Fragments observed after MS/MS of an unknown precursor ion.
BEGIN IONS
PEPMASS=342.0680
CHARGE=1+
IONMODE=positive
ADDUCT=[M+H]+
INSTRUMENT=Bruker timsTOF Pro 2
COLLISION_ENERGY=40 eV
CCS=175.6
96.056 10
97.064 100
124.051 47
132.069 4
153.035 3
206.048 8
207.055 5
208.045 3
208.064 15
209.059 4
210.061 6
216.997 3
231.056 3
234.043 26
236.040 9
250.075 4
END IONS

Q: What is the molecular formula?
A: C14H16ClN3O3S
Q: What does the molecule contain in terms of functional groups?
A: amide; benzene ring; pyrazole; aryl chloride
Q: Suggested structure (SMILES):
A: c1ccc(-n2nc(C)cc2NC(=O)CS(=O)(=O)CC)cc1Cl
